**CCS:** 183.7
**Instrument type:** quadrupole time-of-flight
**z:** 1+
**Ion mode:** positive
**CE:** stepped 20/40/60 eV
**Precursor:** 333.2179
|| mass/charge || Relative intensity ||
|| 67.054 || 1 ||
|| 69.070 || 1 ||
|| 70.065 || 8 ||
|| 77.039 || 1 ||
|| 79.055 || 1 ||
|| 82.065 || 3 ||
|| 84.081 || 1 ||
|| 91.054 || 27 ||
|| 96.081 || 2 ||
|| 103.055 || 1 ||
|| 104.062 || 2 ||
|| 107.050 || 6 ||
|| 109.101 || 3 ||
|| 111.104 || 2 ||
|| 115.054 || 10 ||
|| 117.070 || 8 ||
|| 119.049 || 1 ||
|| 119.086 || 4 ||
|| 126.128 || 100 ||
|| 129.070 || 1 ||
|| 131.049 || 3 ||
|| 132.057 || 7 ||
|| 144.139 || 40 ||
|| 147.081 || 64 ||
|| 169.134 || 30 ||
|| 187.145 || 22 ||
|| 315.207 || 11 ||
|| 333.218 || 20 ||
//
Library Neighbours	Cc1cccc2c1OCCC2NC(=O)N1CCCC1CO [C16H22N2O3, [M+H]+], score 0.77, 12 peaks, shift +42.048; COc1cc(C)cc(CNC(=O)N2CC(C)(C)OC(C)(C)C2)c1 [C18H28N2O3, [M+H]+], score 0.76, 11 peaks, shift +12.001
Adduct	[M+H]+
Formula	C19H28N2O3
Smiles	COc1cccc2c1CCC2NC(=O)N1CC(C)(C)OC(C)(C)C1
